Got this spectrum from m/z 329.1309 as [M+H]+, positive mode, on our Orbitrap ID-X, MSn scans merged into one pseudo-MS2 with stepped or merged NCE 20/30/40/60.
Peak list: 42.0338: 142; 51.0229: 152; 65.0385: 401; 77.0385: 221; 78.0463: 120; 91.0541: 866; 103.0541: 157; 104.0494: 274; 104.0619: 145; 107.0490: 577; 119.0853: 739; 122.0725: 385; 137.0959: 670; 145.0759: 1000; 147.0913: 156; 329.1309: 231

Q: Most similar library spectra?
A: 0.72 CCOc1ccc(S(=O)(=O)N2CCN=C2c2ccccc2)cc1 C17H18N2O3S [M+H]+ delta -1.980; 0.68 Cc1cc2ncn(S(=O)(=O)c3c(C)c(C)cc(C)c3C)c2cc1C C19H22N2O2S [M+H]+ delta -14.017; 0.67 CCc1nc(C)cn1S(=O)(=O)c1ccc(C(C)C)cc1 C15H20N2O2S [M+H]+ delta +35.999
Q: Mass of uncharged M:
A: 328.1245
Q: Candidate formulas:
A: C12H23Cl2FN4O (+1.0 ppm), C11H23ClFN4O2P (+1.5 ppm), C18H20N2O2S (-2.8 ppm), C16H19F3N2S (+4.6 ppm); 31 CHNOPSFCl formulas within 5 ppm
Q: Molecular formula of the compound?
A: C18H20N2O2S
Q: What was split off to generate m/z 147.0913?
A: C9H10O2S
Q: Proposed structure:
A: Cc1cc(C)c(S(=O)(=O)N2CCN=C2c2ccccc2)c(C)c1
